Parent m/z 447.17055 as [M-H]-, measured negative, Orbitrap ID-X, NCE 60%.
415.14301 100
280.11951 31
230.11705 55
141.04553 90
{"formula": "C24H25ClN6O", "fragments": "415.14301 C23H20ClN6-, 280.11951 C15H14N5O-", "class": "Phenylpiperidines", "smiles": "Clc1cnc(Nc2ccc(N3CCC(N)CC3)cc2OC)nc1-c1c[nH]c2ccccc12"}
